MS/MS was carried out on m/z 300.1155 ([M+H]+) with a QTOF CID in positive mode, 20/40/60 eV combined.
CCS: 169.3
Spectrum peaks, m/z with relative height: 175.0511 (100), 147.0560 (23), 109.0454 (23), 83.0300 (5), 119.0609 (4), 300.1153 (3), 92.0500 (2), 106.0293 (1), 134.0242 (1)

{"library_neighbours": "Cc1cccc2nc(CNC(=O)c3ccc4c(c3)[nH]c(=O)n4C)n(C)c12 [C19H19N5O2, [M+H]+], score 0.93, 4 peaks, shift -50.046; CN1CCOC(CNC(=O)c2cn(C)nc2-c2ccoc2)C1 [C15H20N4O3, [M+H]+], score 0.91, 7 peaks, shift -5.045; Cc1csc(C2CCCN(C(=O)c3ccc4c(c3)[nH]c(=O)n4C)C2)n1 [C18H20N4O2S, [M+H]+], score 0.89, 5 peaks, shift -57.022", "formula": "C16H14FN3O2", "precursor_ion": "C16H15FN3O2+", "diagnostic_ions": "109.0454 = fluorobenzyl", "groups": "amide, benzene ring, furan, pyrazole, aryl fluoride", "smiles": "Cn1cc(C(=O)NCc2cccc(F)c2)c(-c2ccoc2)n1"}
